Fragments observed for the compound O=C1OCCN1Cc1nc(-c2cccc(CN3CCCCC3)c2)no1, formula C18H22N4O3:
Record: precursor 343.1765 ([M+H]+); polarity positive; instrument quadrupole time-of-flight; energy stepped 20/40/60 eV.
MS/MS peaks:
<data>
  <pt mass="84.082" relInt="7"/>
  <pt mass="89.039" relInt="11"/>
  <pt mass="116.050" relInt="64"/>
  <pt mass="131.061" relInt="4"/>
  <pt mass="258.088" relInt="31"/>
  <pt mass="343.177" relInt="100"/>
</data>
CCS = 182.0
